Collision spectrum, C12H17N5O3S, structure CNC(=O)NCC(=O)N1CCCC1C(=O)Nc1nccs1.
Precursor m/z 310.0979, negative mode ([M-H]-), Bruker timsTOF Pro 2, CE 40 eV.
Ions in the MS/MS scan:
99.0024|13(C3H3N2S-) 138.0675|21(C6H8N3O-) 153.0671|17(C7H9N2O2-) 162.0676|8
169.0438|3(C7H9N2OS-) 195.0891|3(C8H11N4O2-) 196.0552|100(C8H10N3OS-) 253.0772|2(C10H13N4O2S-)
